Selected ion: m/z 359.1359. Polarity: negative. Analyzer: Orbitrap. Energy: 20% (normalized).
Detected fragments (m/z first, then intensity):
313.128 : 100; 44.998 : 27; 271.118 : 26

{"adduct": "[M+HCOO]-", "formula": "C16H18N4O3", "name": "N-{4-[4-(acetylamino)-3-aminophenoxy]-2-aminophenyl}acetamide", "smiles": "CC(=O)Nc1ccc(Oc2ccc(NC(C)=O)c(N)c2)cc1N"}
